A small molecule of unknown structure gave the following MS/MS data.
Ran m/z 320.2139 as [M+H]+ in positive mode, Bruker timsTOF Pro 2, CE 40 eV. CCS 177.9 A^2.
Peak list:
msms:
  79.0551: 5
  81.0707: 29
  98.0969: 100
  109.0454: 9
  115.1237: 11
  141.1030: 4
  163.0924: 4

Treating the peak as [M+H]+ leaves a neutral of 320.2139 - 1.0073 = 319.2066 Da.
Entry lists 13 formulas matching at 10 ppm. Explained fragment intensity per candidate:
C15H27F2N3O2 -1.6 ppm, 89%
C18H26FN3O +2.0 ppm, 97%
C10H25N9O3 -4.4 ppm, 89%
C11H23F2N9 +6.8 ppm, 92%
C13H29N5O2S +7.6 ppm, 89%
Result: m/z 141.1030 explained (C7H13N2O+, C18H26FN3O); not explained (C11H23F2N9).
best_formula=C18H26FN3O ppm_error=+2.0 rdbe=7
With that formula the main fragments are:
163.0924 C11H12F+, loss of C7H15N3O
141.1030 C7H13N2O+, loss of C11H14FN
115.1237 C6H15N2+, loss of C12H12FNO
109.0454 C7H6F+, loss of C11H21N3O; fluorobenzyl
98.0969 C6H12N+, loss of C12H15FN2O
81.0707 C6H9+, loss of C12H18FN3O
Structure: NC1CCCCC1NC(=O)NC1CCC(c2cccc(F)c2)C1 (C18H26FN3O).
